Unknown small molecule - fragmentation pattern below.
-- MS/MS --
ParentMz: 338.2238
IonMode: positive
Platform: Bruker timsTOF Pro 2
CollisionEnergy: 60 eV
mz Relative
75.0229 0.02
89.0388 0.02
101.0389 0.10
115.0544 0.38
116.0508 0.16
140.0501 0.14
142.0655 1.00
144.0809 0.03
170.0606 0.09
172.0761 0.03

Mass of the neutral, [M+H]+ basis: 338.2238 - 1.0073 = 337.2165 Da
For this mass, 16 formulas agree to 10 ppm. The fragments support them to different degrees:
C18H28FN3O2 -0.1 ppm, 36%
C19H32NO2P -1.6 ppm, 27%
C21H27N3O +3.3 ppm, 92%
C18H31N3OS -6.7 ppm, 27%
C14H24FN9 +7.9 ppm, 78%
C21H27N3O explains the most fragment signal, so it is taken as the formula (+3.3 ppm, 10 rings plus double bonds).
Reading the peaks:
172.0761 C11H10NO+, loss of C10H18N2
170.0606 C11H8NO+, loss of C10H20N2
142.0655 C10H8N+, loss of C11H20N2O
140.0501 C10H6N+, loss of C11H22N2O
Candidate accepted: c1(C(=O)N2CCCN(C3CCCC3)CC2)cc2ccccc2nc1C, C21H27N3O.
